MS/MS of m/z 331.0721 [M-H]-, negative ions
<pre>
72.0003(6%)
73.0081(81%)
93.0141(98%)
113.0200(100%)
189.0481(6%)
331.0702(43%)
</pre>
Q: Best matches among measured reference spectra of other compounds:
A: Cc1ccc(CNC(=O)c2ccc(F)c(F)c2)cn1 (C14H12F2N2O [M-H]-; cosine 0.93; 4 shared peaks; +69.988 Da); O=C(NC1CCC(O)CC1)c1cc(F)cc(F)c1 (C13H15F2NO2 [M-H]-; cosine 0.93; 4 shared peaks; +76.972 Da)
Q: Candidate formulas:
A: C10H22FN2O3PS2 (+0.1 ppm), C12H22Cl2O6 (+0.1 ppm), C17H14F2N2OS (-0.3 ppm), C11H14ClFN6O3 (-1.9 ppm), C13H17ClF4O3 (-2.6 ppm); 47 CHNOPSFCl formulas within 5 ppm
Q: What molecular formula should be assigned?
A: C17H14F2N2OS
Q: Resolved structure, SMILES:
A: CC1CCc2sc(NC(=O)c3c(F)cccc3F)c(C#N)c2C1
Q: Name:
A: N-(3-cyano-5-methyl-4,5,6,7-tetrahydro-1-benzothiophen-2-yl)-2,6-difluorobenzamide
Q: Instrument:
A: Orbitrap ID-X, MSn scans merged into one pseudo-MS2
Q: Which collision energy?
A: NCE 20/30/40/60 merged
